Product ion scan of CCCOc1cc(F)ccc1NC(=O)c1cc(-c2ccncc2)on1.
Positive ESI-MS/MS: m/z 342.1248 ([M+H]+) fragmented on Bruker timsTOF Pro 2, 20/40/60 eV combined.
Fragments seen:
79.0425 [18]; 80.0500 [6]; 92.0501 [5]; 104.0502 [2]; 118.0531 [2]; 119.0609 [21]; 120.0451 [4]; 147.0561 [100]; 154.0304 [2]; 255.0807 [2]; 271.0754 [2]; 283.0756 [5]; 299.0708 [8]; 342.1255 [34]
